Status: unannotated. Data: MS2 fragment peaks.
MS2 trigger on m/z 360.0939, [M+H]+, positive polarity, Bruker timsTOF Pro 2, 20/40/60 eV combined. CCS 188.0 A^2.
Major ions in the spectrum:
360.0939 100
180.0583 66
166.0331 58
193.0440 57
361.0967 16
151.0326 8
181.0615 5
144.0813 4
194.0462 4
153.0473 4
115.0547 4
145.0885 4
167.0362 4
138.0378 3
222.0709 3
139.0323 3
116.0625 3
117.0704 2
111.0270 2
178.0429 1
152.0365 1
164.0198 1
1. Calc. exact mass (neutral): 359.0859
2. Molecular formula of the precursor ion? C18H19ClN3OS+
3. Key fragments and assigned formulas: 180.0583 C8H10N3S+; 151.0326 C7H7N2S+; 144.0813 C10H10N+
4. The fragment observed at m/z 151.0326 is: C7H7N2S+
5. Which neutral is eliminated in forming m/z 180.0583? C10H9ClO
6. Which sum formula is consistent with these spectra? C18H18ClN3OS
7. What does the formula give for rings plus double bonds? 11
8. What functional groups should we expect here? tertiary amine; benzene ring; thiophene; pyrimidine; aryl chloride
9. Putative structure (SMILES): Cc1sc2nc(CN3CCc4cc(Cl)ccc4C3)[nH]c(=O)c2c1C
